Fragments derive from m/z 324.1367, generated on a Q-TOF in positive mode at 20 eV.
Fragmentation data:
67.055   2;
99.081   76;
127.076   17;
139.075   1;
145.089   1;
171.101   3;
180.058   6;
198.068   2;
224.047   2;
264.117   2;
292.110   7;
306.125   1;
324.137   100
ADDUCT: [M+H]+
FRAGMENTS: 292.110 C16H19ClNO2+; 127.076 C7H11O2+; 99.081 C6H11O+
FORMULA: C17H22ClNO3
RDBE: 7
SMILES: COCC1(C(=O)N2CCOC(c3ccc(Cl)cc3)C2)CCC1
NAME: 2-(4-chlorophenyl)-4-[1-(methoxymethyl)cyclobutanecarbonyl]morpholine
